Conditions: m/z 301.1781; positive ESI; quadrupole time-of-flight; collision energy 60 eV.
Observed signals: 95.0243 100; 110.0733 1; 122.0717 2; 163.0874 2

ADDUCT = [M+H]+
FORMULA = C15H20N6O
RDBE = 9
SMILES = O=C(NCc1nncn1C1CC1)c1ccn(C2CCCC2)n1
